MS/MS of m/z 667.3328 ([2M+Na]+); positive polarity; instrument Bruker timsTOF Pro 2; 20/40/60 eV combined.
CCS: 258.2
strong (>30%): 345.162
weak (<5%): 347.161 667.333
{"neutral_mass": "322.1715", "formula": "C17H26N2O2S"}
